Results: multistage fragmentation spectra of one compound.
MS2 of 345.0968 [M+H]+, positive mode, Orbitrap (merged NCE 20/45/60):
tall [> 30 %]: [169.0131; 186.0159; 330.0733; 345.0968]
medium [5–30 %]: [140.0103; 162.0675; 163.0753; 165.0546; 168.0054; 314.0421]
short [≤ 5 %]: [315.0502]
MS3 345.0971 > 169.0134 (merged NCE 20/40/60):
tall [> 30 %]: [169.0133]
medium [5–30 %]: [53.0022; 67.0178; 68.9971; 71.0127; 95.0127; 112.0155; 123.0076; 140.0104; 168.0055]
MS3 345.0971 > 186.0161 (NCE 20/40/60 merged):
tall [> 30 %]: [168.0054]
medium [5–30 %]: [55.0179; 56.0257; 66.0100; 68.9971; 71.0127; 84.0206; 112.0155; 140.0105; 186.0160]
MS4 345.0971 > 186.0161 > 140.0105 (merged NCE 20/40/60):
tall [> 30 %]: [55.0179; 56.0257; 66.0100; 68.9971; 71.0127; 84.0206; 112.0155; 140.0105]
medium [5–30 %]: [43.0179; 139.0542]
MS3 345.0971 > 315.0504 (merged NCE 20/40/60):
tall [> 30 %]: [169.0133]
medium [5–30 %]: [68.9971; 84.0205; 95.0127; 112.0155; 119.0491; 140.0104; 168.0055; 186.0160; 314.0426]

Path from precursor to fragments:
C18H17O7+ -(C2H6)-> C16H11O7+
Question: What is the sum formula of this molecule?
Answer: C18H16O7
Question: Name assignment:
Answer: Eupatilin
Question: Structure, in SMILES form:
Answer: COc1ccc(-c2cc(=O)c3c(O)c(OC)c(O)cc3o2)cc1OC
